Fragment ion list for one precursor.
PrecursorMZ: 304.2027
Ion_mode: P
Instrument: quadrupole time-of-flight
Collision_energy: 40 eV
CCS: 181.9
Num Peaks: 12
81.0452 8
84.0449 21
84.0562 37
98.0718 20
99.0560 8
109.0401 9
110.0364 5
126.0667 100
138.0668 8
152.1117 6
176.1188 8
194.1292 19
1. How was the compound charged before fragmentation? [M+H]+
2. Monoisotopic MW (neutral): 303.1947
3. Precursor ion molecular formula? C17H26N3O2+
4. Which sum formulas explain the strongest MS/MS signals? 194.1292 C10H16N3O+; 126.0667 C5H8N3O+; 84.0449 C4H6NO+
5. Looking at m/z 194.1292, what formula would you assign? C10H16N3O+
6. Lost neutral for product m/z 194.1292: C7H10O
7. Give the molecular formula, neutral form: C17H25N3O2
8. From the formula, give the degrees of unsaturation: 7
9. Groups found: lactam
10. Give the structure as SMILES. O=C1CC(c2noc(CCC3CCC3)n2)CN1CC1CCC1
